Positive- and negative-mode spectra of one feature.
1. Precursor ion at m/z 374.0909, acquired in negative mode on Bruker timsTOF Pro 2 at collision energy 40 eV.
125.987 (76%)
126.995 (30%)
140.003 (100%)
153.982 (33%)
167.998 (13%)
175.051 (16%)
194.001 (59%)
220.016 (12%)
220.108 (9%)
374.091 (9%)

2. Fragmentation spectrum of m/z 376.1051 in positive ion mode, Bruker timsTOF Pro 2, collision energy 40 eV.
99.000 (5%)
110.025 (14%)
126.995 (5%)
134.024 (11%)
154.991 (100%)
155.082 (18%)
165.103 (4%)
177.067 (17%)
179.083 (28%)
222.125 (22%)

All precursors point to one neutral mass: 375.0982 from 374.0909 as [M-H]-, 375.0978 from 376.1051 as [M+H]+.
{"formula": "C18H18ClN3O4", "fragments": "from the [M-H]- precursor, 220.108 C11H14N3O2-, 220.016 C11H7ClNO2-, 194.001 C9H5ClNO2-, 175.051 C9H7N2O2-, 126.995 C6H4ClO-", "smiles": "O=C(c1ccc(O)c(Cl)c1)N1CC2CC1C2c1ocnc1C(=O)N(C)C"}
